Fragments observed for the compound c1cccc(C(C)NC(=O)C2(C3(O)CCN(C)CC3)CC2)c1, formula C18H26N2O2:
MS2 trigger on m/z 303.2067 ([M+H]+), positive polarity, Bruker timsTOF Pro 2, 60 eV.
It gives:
67.0550 6 C5H7+
77.0394 31 C6H5+
79.0550 23 C6H7+
82.0659 2 C5H8N+
91.0546 12 C7H7+
93.0704 9 C7H9+
94.0656 3 C6H8N+
95.0862 9 C7H11+
96.0807 4 C6H10N+
103.0544 21 C8H7+
105.0704 100 C8H9+
110.0970 3 C7H12N+
